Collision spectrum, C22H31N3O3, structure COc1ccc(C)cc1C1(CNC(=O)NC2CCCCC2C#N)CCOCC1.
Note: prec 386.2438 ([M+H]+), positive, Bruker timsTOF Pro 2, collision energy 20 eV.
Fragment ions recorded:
#mz	Relative intensity	label
125.108	1.000	C7H13N2+
386.245	0.305	C22H32N3O3+
264.172	0.165	C14H22N3O2+
201.128	0.135	C14H17O+
219.139	0.134	C14H19O2+
168.114	0.133	C8H14N3O+
262.144	0.124	C15H20NO3+
149.060	0.093
123.081	0.072	C8H11O+
175.113	0.044	C12H15O+
189.128	0.042	C13H17O+
173.097	0.039	C12H13O+
236.165	0.035	C14H22NO2+
234.161	0.027	C13H20N3O+
114.092	0.024	C6H12NO+
135.081	0.023	C9H11O+
